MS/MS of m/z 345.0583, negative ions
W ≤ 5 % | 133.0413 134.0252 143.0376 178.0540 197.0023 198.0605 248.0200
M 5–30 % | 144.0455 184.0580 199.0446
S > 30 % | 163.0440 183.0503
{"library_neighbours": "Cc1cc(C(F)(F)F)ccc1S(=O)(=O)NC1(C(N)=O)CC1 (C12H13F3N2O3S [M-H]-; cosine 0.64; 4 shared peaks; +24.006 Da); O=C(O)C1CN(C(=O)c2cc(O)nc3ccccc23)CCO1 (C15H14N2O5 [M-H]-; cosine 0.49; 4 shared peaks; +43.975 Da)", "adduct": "[M-H]-", "formula": "C11H12F2N6O3S", "smiles": "Cn1nnc(NS(=O)(=O)c2ccc(NC(=O)C(C)(F)F)cc2)n1", "instrument": "Bruker timsTOF Pro 2", "collision_energy": "40 eV", "ccs": "251.5"}
